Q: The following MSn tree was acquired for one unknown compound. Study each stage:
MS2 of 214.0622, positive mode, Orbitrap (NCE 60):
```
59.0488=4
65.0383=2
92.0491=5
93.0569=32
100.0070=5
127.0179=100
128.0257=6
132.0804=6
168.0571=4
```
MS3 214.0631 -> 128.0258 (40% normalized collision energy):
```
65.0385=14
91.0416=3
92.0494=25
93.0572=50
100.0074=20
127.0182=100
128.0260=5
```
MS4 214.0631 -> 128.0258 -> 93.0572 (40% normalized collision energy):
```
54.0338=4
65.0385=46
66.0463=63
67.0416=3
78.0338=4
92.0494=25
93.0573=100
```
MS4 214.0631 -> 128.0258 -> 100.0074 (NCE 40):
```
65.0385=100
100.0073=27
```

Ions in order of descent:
C10H13ClNO2+ -(C4H6O2)-> C6H7ClN+ -(Cl)-> C6H7N+
C10H13ClNO2+ -(C4H6O2)-> C6H7ClN+ -(CH2N)-> C5H5Cl+
Precursor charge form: [M+H]+
Predicted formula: C10H12ClNO2
Proposed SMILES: CC(C)(Nc1ccc(Cl)cc1)C(=O)O
